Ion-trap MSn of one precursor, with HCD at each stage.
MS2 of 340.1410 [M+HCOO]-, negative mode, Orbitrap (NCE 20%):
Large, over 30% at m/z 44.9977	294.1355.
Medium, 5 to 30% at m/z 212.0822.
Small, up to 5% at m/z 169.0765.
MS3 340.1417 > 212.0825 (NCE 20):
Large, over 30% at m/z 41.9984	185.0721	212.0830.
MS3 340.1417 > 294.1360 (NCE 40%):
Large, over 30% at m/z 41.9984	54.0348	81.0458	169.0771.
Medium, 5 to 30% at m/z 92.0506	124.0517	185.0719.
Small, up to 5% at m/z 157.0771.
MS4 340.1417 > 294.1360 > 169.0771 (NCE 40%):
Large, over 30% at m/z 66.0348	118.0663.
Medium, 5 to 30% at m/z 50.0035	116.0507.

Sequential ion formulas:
C17H18N5O3- -(C5H8N2O2)-> C12H10N3O-
C17H18N5O3- -(CH2O2)-> C16H16N5O- -(C5H7N3O)-> C11H9N2-
Composition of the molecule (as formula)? C16H17N5O. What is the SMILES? Cn1nccc1C(=O)NCCc1cnn(-c2ccccc2)c1.
